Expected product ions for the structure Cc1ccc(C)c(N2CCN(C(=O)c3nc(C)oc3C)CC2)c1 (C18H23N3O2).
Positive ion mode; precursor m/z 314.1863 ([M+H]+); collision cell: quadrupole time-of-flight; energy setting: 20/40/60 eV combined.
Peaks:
314.187 100
124.040 77
271.145 73
167.083 27
193.098 26
82.030 16
123.057 6
148.113 6
133.090 4
132.081 3
96.046 3
189.139 2
CCS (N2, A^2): 181.3
